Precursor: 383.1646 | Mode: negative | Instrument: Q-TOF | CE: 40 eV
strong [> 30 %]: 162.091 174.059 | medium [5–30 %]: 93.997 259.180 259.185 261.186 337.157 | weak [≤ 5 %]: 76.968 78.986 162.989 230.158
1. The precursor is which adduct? [M+HCOO]-
2. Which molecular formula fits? C17H26N2O3S
3. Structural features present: amide, sulfonamide, benzene ring, piperidine
4. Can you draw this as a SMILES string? CC(Cc1ccccc1)C(=O)NCC1CCN(S(C)(=O)=O)CC1
